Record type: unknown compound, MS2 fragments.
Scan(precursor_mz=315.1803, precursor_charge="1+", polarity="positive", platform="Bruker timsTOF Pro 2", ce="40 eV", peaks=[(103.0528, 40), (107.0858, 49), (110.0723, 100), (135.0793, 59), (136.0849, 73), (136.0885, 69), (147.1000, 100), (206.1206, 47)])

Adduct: [M+Na]+
Formula: C15H24N4O2
Smiles: CCC(=O)Nc1cnn(CC2CCCCN2C(=O)CC)c1
